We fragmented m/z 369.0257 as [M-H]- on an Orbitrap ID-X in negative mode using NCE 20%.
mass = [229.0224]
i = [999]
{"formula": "C16H10ClF3N2O3", "smiles": "O=c1oc(-c2ccc(C(F)(F)F)cc2)nn1Cc1cc(Cl)ccc1O"}
